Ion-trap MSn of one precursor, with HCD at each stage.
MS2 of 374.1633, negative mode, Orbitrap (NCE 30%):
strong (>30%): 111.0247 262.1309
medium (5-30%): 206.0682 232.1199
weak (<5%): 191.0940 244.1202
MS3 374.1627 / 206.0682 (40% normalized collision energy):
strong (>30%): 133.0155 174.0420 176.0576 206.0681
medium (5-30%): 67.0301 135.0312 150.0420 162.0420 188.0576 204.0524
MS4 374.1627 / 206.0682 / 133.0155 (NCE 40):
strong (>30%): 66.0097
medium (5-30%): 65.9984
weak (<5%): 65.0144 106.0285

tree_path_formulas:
C18H21FN5O3-, minus C10H13FO gives C8H8N5O2-, minus C3H7NO gives C5HN4O-
1. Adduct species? [M-H]-
2. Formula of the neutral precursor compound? C18H22FN5O3
3. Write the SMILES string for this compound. CC(C)(C)n1ncc2c(=O)[nH]c(NCC(O)COc3ccc(F)cc3)nc21
